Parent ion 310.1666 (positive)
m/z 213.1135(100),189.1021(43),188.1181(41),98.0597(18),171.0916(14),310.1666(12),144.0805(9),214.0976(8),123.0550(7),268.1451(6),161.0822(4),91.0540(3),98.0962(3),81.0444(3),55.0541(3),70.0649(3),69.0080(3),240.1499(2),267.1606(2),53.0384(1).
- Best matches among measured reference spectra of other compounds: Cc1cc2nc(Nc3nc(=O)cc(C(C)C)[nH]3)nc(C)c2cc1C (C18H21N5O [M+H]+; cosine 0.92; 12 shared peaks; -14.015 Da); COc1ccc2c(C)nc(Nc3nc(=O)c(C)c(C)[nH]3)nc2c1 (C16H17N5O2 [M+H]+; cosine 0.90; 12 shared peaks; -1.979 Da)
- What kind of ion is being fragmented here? [M+H]+
- Formula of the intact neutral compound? C17H19N5O
- Anyone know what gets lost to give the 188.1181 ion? C6H6N2O
- Proposed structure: Cc1cc(C)c2nc(Nc3nc(=O)c(C)c(C)[nH]3)nc(C)c2c1
- Instrument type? Orbitrap ID-X
- Which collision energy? NCE 60
